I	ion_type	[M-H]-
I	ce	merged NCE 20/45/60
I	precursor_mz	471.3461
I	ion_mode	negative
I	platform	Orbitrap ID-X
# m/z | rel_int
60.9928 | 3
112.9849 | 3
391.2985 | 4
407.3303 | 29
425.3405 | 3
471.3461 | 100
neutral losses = CH2O2 (formic acid (or H2O + CO)) to 425.3405
formula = C30H48O4
groups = carboxylic acid, alcohol
smiles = CC1(C)CCC2(C(=O)O)C(O)CC3(C)C(=CCC4C5(C)CCC(O)C(C)(C)C5CCC43C)C2C1
name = Echinocystic acid
reported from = Eclipta prostrata, Eclipta alba, among others
